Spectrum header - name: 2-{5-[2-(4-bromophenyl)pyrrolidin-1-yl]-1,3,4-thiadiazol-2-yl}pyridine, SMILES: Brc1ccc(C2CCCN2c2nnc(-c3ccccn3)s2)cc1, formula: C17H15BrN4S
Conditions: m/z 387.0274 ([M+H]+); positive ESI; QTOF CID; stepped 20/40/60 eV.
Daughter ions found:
MZ:105.045 intensity:2; MZ:115.055 intensity:12; MZ:127.055 intensity:3; MZ:128.062 intensity:7; MZ:129.070 intensity:33; MZ:130.078 intensity:41; MZ:168.965 intensity:2; MZ:179.040 intensity:3; MZ:191.039 intensity:6; MZ:208.997 intensity:4; MZ:387.028 intensity:100
